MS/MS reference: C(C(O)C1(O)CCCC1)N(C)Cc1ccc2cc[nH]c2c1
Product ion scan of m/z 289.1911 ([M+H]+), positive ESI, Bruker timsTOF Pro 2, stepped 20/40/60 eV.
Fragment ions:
(77.0391 3) (C6H5+)|(103.0549 6)|(130.0657 100) (C9H8N+)|(160.1340 9) (C8H18NO2+)|
(289.1917 3) (C17H25N2O2+)
